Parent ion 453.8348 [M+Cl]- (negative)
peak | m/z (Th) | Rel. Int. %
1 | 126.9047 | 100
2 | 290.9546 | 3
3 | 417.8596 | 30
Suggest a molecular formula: C12H7I2N. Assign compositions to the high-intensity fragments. 417.8596 C12H6I2N-, 290.9546 C12H6IN-, 126.9047 I-. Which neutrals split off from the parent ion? ClH (hydrogen chloride) to 417.8596. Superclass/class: Indoles and derivatives. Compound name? 3,6-Diiodo-9H-carbazole. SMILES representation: Ic1ccc2[nH]c3ccc(I)cc3c2c1. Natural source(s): Kyrtuthrix maculans. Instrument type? Orbitrap ID-X, MSn scans merged into one pseudo-MS2. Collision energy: merged NCE 15/20/40/60.
